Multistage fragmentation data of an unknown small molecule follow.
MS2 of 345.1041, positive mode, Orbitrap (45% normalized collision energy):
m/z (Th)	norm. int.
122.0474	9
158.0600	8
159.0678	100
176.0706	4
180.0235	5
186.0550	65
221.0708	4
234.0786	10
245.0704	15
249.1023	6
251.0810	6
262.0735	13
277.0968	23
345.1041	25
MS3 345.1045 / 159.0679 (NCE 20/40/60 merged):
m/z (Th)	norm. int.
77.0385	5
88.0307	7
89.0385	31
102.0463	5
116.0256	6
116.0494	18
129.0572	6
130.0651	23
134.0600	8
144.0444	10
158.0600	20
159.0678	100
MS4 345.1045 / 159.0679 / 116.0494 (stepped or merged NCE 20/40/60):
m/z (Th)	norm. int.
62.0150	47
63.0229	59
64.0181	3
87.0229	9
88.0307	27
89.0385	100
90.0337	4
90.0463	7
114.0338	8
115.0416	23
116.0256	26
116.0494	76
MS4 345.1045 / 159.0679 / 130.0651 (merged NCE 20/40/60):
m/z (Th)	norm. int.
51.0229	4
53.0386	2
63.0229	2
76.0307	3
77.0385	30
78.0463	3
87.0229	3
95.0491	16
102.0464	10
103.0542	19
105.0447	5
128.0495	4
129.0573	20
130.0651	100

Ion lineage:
C18H15F2N2O3+, minus C8H6F2NO2 gives C10H9NO+, minus C2H3O gives C8H6N+
C18H15F2N2O3+, minus C8H6F2NO2 gives C10H9NO+, minus CHO gives C9H8N+
{"adduct": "[M+H]+", "formula": "C18H14F2N2O3", "name": "N-[3-(difluoromethoxy)phenyl]-6-methoxyquinoline-4-carboxamide", "smiles": "COc1ccc2nccc(C(=O)Nc3cccc(OC(F)F)c3)c2c1"}
